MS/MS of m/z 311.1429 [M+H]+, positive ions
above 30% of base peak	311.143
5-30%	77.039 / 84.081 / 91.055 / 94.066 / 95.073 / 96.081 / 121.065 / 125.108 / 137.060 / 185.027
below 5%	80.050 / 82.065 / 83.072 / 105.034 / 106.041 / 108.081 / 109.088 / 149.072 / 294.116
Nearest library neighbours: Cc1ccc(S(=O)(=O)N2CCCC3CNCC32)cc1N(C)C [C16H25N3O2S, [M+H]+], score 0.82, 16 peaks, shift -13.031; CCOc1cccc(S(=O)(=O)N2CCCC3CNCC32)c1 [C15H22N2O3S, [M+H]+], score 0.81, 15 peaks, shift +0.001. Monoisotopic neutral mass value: 310.1351. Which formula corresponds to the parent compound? C15H22N2O3S. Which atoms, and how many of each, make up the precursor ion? C15H23N2O3S+. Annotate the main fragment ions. 185.027 C8H9O3S+, 121.065 C8H9O+, 96.081 C6H10N+, 91.055 C7H7+, 77.039 C6H5+. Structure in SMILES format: c1cc(S(=O)(=O)N2CCCC3CNCC32)cc(C)c1OC. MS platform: Bruker timsTOF Pro 2. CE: 20/40/60 eV combined. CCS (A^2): 174.1.
